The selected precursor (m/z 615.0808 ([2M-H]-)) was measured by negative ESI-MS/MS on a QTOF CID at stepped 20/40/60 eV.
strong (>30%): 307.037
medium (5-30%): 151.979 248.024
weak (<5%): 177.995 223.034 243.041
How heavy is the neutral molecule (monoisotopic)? 308.0442. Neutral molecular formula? C11H11F3N2O3S. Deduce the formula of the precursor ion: C22H21F6N4O6S2-. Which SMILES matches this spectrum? CN(Cc1nc(C(F)(F)F)cs1)C(=O)C1CC1C(=O)O.
